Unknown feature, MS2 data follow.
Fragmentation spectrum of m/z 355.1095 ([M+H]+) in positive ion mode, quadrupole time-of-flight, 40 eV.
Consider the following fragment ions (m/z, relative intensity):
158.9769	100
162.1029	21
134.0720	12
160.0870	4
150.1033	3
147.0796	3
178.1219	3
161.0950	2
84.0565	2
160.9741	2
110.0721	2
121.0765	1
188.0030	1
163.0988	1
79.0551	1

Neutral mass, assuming [M+H]+: 355.1095 - 1.0073 = 354.1022 Da.
Filtering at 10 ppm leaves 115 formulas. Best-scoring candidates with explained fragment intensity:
C10H17F2N6O4P +1.5 ppm, 100%
C12H23N2O6PS +2.2 ppm, 100%
C16H20Cl2N4O +2.3 ppm, 99%
C17H17F3N2OS +2.4 ppm, 100%
Fragment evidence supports C16H20Cl2N4O and C10H17F2N6O4P equally; accepted formula C16H20Cl2N4O at +2.3 ppm with RDBE 8.
Fragment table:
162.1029 C9H12N3+, loss of C7H9Cl2NO
160.0870 C9H10N3+, loss of C7H11Cl2NO
158.9769 C7H5Cl2+, loss of C9H16N4O
134.0720 C7H8N3+, loss of C9H13Cl2NO
Substructures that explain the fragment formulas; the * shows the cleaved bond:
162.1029 *CC1CC(c2nnc(C)[nH]2)CC1*
160.0870 *CC1CC(c2nnc(C)[nH]2)CC1*
158.9769 *Cc1ccc(Cl)cc1Cl
Best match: (1R,2R)-2-({[(2,4-dichlorophenyl)methyl]amino}methyl)-4-(5-methyl-4H-1,2,4-triazol-3-yl)cyclopentan-1-ol (C16H20Cl2N4O), SMILES Cc1nnc(C2CC(O)C(CNCc3ccc(Cl)cc3Cl)C2)[nH]1
